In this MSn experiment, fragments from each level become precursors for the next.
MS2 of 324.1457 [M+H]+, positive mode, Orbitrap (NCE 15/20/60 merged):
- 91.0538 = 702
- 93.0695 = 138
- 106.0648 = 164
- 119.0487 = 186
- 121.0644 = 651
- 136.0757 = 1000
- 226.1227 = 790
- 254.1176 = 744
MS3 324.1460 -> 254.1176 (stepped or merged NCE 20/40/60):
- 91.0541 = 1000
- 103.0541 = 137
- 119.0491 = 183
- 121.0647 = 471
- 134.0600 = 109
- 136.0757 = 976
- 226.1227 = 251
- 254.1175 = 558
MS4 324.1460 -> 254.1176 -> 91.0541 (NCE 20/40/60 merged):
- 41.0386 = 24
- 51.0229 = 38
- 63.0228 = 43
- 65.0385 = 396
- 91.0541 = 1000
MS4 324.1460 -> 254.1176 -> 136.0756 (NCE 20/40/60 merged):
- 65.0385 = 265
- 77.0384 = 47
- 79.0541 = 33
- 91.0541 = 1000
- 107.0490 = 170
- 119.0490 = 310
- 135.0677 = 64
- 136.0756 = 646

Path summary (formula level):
C17H18N5O2+ -(CH2N4)-> C16H16NO2+ -(C9H9NO2)-> C7H7+
C17H18N5O2+ -(CH2N4)-> C16H16NO2+ -(C8H6O)-> C8H10NO+
Which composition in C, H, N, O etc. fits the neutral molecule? C17H17N5O2. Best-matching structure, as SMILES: O=C(NCCc1ccc(O)cc1)C(c1ccccc1)n1cnnn1.
